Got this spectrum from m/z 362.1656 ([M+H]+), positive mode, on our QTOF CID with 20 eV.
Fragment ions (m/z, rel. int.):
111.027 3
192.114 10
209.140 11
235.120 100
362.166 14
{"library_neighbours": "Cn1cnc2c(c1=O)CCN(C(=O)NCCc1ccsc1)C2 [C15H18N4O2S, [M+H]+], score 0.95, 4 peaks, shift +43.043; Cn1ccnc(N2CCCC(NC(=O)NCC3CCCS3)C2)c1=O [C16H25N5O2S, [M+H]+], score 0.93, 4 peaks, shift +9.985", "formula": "C17H23N5O2S", "fragments": "235.120 C11H15N4O2+, 209.140 C10H17N4O+, 192.114 C10H14N3O+", "smiles": "Cc1cscc1CNC(=O)NC1CCCN(c2nccn(C)c2=O)C1"}
